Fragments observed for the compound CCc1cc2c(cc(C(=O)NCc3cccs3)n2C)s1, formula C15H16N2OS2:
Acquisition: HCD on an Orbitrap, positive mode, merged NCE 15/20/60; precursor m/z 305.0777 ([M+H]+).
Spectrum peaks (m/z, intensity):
192.0477 999 C10H10NOS+
97.0103 399 C5H5S+
123.0260 276
164.0527 100 C9H10NS+
178.0685 59
166.0684 55 C9H12NS+
305.0774 21 C15H17N2OS2+
